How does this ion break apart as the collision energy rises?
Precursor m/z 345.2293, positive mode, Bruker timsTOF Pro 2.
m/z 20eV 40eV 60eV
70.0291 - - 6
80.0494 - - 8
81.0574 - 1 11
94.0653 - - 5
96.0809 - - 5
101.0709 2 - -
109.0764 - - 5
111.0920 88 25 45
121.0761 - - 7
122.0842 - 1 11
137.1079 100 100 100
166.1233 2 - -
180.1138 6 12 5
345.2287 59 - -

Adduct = [M+H]+
Fragments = 180.1138 C9H14N3O+; 137.1079 C8H13N2+; 122.0842 C7H10N2+; 111.0920 C6H11N2+
Formula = C19H28N4O2
Smiles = Cc1cccc(OCC(C)NC(=O)NC(C)c2c(C)nn(C)c2C)c1
